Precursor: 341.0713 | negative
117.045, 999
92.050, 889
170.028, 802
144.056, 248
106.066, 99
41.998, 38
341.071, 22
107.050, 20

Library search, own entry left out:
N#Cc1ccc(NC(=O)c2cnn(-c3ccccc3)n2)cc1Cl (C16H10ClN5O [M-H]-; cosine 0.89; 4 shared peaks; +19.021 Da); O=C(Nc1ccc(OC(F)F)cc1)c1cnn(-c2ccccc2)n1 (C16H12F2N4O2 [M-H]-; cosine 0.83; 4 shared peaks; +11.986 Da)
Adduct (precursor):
[M-H]-
Candidate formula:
C16H14N4O3S
Main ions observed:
170.028 C7H8NO2S-, 144.056 C8H6N3-, 41.998 CNO-
Which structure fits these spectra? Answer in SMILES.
Cc1ccc(S(=O)(=O)NC(=O)c2cnn(-c3ccccc3)n2)cc1
Instrument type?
Orbitrap ID-X
Which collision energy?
NCE 45%
